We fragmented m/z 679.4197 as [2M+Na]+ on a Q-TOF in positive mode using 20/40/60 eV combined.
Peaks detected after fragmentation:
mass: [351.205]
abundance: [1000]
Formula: C20H28N2O2
